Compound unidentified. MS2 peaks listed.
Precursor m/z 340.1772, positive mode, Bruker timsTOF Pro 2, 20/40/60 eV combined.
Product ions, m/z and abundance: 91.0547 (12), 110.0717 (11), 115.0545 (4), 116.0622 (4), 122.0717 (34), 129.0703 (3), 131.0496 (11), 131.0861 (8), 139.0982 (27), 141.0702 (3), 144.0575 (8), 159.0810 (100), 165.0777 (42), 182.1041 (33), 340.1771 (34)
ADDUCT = [M+H]+
NEUTRAL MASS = 339.1695
PRECURSOR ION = C18H22N5O2+
FRAGMENTS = 165.0777 C7H9N4O+; 159.0810 C11H11O+; 122.0717 C6H8N3+
FORMULA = C18H21N5O2
SMILES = Cc1c(C(C)NC(=O)NCc2nnc3n2CCC3)oc2ccccc12
